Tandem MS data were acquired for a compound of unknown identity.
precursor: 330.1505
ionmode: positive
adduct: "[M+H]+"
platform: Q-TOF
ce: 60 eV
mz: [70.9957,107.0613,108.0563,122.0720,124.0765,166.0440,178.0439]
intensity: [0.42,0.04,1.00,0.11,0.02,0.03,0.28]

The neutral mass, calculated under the [M+H]+ assumption, is 330.1505 - 1.0073 = 329.1432 Da.
45 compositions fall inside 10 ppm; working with C15H19N7S (+2.9 ppm; RDBE 10).
Sub-formulas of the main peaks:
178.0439 C8H8N3S+, loss of C7H12N4
122.0720 C6H8N3+, loss of C9H12N4S
108.0563 C5H6N3+, loss of C10H14N4S
107.0613 C6H7N2+, loss of C9H13N5S
Compound: Cn1ccc(-c2nc(CN3CCC(c4ncn[nH]4)CC3)cs2)n1; Formula: C15H19N7S
